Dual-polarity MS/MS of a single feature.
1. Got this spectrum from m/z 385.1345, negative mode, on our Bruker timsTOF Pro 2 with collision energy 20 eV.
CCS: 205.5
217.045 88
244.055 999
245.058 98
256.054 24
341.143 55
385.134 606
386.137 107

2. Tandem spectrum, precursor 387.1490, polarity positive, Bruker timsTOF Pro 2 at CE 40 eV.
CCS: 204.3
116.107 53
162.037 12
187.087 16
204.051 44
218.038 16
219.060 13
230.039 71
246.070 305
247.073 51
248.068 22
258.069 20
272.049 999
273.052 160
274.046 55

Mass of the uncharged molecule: 386.1418 from 385.1345 as [M-H]-; 386.1417 from 387.1490 as [M+H]+.
Formula	C19H22N4O3S
Fragments	from the [M-H]- precursor, 341.143 C18H21N4OS-; 244.055 C12H10N3OS-; 217.045 C11H9N2OS-
Smiles	CCC1(CNC(=O)Nc2nc(-c3ccc4c(c3)CCC(=O)N4)cs2)COC1
Name	3-[(3-ethyloxetan-3-yl)methyl]-1-[4-(2-oxo-1,2,3,4-tetrahydroquinolin-6-yl)-1,3-thiazol-2-yl]urea
